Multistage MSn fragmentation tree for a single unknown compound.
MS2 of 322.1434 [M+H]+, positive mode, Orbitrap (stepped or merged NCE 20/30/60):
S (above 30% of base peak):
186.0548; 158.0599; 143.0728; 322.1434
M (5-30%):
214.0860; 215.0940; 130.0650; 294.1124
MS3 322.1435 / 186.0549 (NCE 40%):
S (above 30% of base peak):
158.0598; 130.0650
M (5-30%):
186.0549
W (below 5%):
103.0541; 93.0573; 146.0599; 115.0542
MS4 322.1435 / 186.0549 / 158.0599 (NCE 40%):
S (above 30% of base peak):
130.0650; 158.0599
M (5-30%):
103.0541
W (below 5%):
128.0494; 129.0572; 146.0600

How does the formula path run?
C20H20NO3+, minus C9H12O gives C11H8NO2+, minus CO gives C10H8NO+
Formula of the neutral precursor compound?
C20H19NO3
Annotated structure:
CCOC(=O)c1cc2ccccc2nc1COc1ccccc1C
